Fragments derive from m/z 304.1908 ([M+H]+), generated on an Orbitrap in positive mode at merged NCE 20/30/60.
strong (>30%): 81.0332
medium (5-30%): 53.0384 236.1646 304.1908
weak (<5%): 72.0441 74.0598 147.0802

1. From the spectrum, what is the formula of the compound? C18H25NO3
2. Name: 1-[(2-furylmethyl)amino]-3-(2-isopropyl-5-methylphenoxy)-2-propanol
3. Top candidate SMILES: Cc1ccc(C(C)C)c(OCC(O)CNCc2ccco2)c1
